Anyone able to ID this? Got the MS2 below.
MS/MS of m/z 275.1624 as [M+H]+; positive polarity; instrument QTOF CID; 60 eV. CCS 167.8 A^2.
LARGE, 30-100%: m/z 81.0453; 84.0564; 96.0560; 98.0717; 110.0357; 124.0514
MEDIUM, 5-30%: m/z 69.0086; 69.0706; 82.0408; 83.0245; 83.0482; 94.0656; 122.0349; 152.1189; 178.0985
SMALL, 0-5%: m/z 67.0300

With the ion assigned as [M+H]+, the free molecule has mass 275.1624 - 1.0073 = 274.1551.
Within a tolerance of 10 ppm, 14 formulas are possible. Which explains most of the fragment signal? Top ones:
C10H19FN6O2 -0.8 ppm, 98%
C11H23N4O2P -2.7 ppm, 98%
C13H18N6O +3.3 ppm, 100%
C12H22N2O5 +8.2 ppm, 95%
Assigned: C13H18N6O; ppm error +3.3; rings + double bonds 8.
Fragment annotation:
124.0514 C5H6N3O+, loss of C8H13N3
110.0357 C4H4N3O+, loss of C9H15N3
98.0717 C4H8N3+, loss of C9H11N3O
96.0560 C4H6N3+, loss of C9H13N3O
84.0564 C3H6N3+, loss of C10H13N3O
The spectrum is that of 1-(5-cyclopentyl-1H-pyrazol-3-yl)-3-(1-methyl-1H-pyrazol-3-yl)urea, C13H18N6O, SMILES Cn1ccc(NC(=O)Nc2cc(C3CCCC3)[nH]n2)n1.
